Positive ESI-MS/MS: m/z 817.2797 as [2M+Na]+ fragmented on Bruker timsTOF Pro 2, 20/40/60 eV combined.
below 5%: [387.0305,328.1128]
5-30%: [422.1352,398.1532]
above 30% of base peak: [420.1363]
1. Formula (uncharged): C21H23N3O3S
2. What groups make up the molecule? amide; benzene ring; furan; thiazole
3. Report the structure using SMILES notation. CC(C)C(=O)N1CCCN(C(=O)c2csc(-c3cc4ccccc4o3)n2)CC1
